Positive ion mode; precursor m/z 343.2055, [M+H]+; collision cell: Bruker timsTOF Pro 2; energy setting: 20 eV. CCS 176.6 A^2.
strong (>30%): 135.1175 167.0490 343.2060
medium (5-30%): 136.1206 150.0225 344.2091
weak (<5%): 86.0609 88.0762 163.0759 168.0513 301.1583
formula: C17H30N2O3S
smiles: CCC(NS(=O)(=O)N1CCOCC1)C12CC3CC(CC(C3)C1)C2
